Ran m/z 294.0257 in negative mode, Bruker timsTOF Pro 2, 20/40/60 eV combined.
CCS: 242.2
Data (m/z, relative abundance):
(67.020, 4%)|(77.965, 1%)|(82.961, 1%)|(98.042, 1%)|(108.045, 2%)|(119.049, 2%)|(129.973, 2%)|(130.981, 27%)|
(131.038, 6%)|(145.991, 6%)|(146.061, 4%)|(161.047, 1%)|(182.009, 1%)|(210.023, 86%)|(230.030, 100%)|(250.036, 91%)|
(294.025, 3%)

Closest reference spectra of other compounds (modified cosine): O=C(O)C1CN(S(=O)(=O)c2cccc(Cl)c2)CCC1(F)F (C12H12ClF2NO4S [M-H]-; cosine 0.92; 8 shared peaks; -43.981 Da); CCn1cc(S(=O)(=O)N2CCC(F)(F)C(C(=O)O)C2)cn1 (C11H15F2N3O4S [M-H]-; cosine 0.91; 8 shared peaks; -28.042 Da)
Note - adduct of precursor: [M-H]-
Formula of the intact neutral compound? C10H11F2NO5S
For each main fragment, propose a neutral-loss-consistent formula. 250.036 C9H10F2NO3S-; 230.030 C6H10F2NO4S-; 210.023 C9H8NO3S-
What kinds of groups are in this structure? carboxylic acid; sulfonamide; piperidine; furan
Please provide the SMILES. O=C(O)C1CN(S(=O)(=O)c2ccoc2)CCC1(F)F
